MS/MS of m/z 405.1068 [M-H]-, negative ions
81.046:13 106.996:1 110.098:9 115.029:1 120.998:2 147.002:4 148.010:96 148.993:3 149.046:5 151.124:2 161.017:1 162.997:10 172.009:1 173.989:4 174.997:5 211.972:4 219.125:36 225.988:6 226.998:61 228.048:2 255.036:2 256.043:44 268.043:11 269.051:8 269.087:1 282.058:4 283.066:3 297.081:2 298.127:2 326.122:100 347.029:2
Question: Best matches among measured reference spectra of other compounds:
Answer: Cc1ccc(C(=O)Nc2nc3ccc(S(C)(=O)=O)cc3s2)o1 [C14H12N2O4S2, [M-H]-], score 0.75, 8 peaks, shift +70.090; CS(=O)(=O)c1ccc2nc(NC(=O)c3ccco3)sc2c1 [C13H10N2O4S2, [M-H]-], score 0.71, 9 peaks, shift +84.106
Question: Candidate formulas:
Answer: C13H25F2N2O6PS (+0.4 ppm), C18H22N4O3S2 (+1.8 ppm), C20H20F2N2O3S (-5.4 ppm); 202 CHNOPSFCl formulas within 10 ppm
Question: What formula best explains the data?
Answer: C18H22N4O3S2
Question: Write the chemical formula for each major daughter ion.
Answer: 326.122 C17H18N4OS-, 148.010 C7H4N2S-, 81.046 C4H5N2-
Question: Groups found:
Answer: amide, sulfone, benzene ring, pyrazole, thiazole
Question: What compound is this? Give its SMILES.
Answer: CCC(CC)n1nc(C)cc1C(=O)Nc1nc2ccc(S(C)(=O)=O)cc2s1
Question: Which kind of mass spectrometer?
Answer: Bruker timsTOF Pro 2
Question: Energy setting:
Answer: 60 eV
Question: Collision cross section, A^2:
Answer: 204.9
